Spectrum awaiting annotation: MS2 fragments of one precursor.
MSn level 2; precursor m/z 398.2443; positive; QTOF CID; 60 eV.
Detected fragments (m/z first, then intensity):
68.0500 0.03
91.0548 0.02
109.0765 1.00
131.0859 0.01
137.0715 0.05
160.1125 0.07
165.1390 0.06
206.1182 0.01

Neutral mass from [M+H]+: 398.2443 - 1.0073 = 397.2370 Da.
Mass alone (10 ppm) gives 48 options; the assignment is C23H31N3O3, error +1.2 ppm, RDBE 10.
Consistent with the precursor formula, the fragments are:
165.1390 C10H17N2+, loss of C13H15NO3
160.1125 C11H14N+, loss of C12H18N2O3
137.0715 C7H9N2O+, loss of C16H23NO2
109.0765 C6H9N2+, loss of C17H23NO3
Confirmed: Cc1nn(CC(C)C)c(C)c1CC(=O)N1CCC(C(=O)O)(c2ccccc2)CC1 (C23H31N3O3).
